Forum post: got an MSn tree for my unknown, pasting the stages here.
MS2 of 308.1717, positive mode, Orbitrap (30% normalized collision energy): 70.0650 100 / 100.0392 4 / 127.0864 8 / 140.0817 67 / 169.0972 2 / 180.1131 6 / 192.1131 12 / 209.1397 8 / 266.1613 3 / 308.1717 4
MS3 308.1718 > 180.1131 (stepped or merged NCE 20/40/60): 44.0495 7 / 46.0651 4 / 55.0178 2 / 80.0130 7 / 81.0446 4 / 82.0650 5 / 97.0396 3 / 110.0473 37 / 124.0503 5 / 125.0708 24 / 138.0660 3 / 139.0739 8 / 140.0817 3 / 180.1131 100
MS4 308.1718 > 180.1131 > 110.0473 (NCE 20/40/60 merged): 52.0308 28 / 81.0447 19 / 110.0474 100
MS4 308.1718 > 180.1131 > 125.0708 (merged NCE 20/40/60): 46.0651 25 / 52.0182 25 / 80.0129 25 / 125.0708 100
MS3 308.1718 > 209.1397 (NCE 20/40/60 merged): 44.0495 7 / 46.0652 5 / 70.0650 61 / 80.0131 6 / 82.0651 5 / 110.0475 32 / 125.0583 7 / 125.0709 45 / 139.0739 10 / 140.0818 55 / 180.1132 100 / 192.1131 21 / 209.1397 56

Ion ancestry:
C14H22N5O3+ -(C5H8N2O2)-> C9H14N3O+ -(C4H8N)-> C5H6N2O+
C14H22N5O3+ -(C5H8N2O2)-> C9H14N3O+ -(C3H5N)-> C6H9N2O+
C14H22N5O3+ -(C4H5NO2)-> C10H17N4O+
1. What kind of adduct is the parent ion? [M+H]+
2. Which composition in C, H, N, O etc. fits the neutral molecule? C14H21N5O3
3. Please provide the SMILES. CC(=O)NCC(=O)N1CCC(Oc2ccc(N(C)C)nn2)C1
